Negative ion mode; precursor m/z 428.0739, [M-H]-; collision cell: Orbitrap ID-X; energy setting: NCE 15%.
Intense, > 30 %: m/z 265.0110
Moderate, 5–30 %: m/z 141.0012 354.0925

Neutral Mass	429.0817
Candidate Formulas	C15H17ClF5N5S (-0.4 ppm), C20H19N3O4S2 (-1.2 ppm), C12H18ClF6N5OS (-3.0 ppm), C17H18Cl2F5N3 (+3.2 ppm), C13H16F5N7S2 (-4.0 ppm); 129 CHNOPSFCl formulas within 5 ppm
Formula	C20H19N3O4S2
Smiles	CCOc1ccc(NC(=O)CSc2ccc(S(=O)(=O)c3ccccc3)nn2)cc1
Name	2-{[6-(BENZENESULFONYL)PYRIDAZIN-3-YL]SULFANYL}-N-(4-ETHOXYPHENYL)ACETAMIDE
